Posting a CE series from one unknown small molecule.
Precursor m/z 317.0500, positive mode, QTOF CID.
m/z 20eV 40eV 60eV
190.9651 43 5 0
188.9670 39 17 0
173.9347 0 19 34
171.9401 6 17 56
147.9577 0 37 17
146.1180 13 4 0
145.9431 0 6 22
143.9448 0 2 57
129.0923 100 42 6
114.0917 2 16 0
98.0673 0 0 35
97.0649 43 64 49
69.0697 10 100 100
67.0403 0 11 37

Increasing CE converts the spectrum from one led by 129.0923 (C7H13O2+) to one led by 69.0697 (C5H9+).
adduct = [M+H]+
formula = C12H17BrN2O3
smiles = COC(=O)CCC(C)(C)NC(=O)c1cc(Br)c[nH]1
